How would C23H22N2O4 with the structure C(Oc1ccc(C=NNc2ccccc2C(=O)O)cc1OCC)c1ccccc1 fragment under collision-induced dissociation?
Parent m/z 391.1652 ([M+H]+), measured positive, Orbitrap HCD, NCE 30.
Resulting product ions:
x = [91.0540, 94.0649, 120.0442, 137.0470, 138.0548, 149.0233, 153.0698, 171.0805, 181.0648, 199.0753, 241.0972, 254.1174];
intensity = [100, 37, 46, 76, 18, 12, 14, 9, 29, 8, 8, 65];
assignment = ["C7H7+", "C6H8N+", "C7H6NO+", "C7H7NO2+", "C7H8NO2+", "", "C12H9+", "C12H11O+", "C13H9O+", "C13H11O2+", "C14H13N2O2+", "C16H16NO2+"]
